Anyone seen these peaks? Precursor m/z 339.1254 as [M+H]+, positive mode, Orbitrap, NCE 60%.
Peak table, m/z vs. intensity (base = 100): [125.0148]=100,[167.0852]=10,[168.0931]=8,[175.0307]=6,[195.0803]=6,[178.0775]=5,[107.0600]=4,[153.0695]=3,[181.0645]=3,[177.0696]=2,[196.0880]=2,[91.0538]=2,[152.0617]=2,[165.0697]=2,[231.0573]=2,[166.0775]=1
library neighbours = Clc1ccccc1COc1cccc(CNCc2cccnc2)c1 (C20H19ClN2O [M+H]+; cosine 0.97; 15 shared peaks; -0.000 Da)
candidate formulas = C9H17F2N8O2P (+0.3 ppm), C11H15FN10S (-1.4 ppm), C20H19ClN2O (-1.4 ppm), C11H21F3O8 (-2.2 ppm), C17H19FO6 (+4.6 ppm); 34 CHNOPSFCl formulas within 5 ppm
formula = C20H19ClN2O
rdbe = 12
smiles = Clc1ccc(COc2cccc(CNCc3ccccn3)c2)cc1
